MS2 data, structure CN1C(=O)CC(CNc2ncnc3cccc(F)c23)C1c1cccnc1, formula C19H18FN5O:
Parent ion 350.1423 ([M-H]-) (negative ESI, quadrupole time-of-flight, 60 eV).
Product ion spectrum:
102.035	5
115.030	14	C7H3N2-
118.065	3	C8H8N-
129.045	11	C8H5N2-
135.036	100
144.055	2	C8H6N3-
155.049	6
160.033	4	C8H3FN3-
162.048	75	C8H5FN3-
